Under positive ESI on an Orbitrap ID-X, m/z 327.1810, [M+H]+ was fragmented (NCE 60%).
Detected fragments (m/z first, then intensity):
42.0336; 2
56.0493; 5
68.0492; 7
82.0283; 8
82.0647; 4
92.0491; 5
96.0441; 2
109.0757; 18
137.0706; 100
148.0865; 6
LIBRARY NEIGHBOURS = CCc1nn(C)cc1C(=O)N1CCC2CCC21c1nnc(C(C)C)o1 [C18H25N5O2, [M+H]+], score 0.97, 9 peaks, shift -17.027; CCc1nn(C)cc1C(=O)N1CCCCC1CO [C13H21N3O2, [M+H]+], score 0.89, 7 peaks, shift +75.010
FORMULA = C18H22N4O2
SMILES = C1(=O)CCC(NC(=O)c2cn(C)nc2CC)C(c2ccccc2)N1
NAME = rac-3-ethyl-1-methyl-N-[(2R,3S)-6-oxo-2-phenylpiperidin-3-yl]-1H-pyrazole-4-carboxamide
